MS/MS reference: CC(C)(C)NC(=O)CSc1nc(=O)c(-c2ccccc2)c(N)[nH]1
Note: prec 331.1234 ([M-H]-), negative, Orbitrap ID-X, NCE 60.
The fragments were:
strong (>30%): 57.975 116.050
medium (5-30%): 41.014 41.998 72.975 75.001 97.076 141.045 159.055 186.066 201.077
weak (<5%): 89.017 218.038
